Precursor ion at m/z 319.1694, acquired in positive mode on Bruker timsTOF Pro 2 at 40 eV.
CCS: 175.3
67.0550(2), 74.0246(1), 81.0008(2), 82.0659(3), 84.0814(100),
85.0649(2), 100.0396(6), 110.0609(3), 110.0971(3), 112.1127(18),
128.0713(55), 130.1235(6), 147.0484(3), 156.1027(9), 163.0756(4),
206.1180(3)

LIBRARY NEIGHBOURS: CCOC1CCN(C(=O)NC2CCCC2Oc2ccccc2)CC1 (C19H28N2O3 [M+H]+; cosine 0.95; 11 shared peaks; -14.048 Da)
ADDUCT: [M+H]+
FORMULA: C14H26N2O4S
PRECURSOR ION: C14H27N2O4S+
FRAGMENTS: 156.1027 C8H14NO2+, 130.1235 C7H16NO+, 128.0713 C6H10NO2+, 112.1127 C7H14N+, 84.0814 C5H10N+
GROUPS: sulfone; urea; piperidine
SMILES: S(C)(=O)(=O)CC1(CNC(=O)N2CCC(OCC)CC2)CC1
NAME: 4-ethoxy-N-{[1-(methanesulfonylmethyl)cyclopropyl]methyl}piperidine-1-carboxamide
